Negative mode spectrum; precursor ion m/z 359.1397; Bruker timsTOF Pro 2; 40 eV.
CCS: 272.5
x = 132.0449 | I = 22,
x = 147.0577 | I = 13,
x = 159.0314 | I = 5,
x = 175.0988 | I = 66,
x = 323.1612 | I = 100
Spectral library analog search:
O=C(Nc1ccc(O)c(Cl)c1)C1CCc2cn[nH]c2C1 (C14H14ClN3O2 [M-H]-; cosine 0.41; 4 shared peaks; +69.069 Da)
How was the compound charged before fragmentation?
[M+Cl]-
What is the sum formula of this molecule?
C17H20N6O
Which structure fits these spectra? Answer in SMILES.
CC(C)n1ncc2cc(NC(=O)C3CCn4cncc4C3)cnc21
